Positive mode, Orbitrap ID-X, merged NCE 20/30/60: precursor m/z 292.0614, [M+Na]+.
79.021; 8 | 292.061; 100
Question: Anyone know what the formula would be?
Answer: C12H15NO4S
Question: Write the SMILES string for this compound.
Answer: O=C(O)C1CCCN(S(=O)(=O)c2ccccc2)C1
